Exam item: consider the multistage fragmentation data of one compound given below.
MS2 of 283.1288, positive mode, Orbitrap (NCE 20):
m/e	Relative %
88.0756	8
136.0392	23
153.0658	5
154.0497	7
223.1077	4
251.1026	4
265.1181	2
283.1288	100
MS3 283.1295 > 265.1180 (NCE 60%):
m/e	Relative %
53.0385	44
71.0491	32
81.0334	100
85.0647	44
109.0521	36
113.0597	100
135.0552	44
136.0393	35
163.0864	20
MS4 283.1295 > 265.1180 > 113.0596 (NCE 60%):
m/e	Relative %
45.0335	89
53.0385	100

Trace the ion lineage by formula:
C13H19N2O5+ -(H2O)-> C13H17N2O4+ -(C7H8N2O2)-> C6H9O2+
{"adduct": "[M+H]+", "formula": "C13H18N2O5", "smiles": "COCC(C)(CC(=O)O)NC(=O)c1ccc(=O)n(C)c1"}
